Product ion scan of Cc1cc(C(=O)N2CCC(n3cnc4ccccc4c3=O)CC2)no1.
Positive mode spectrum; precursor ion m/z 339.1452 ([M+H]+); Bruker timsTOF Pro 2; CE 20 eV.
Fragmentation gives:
peak(110.060, 6) / peak(127.051, 3) / peak(139.051, 41) / peak(147.056, 100) / peak(151.087, 3) / peak(191.082, 8) / peak(193.098, 96) / peak(339.146, 93)
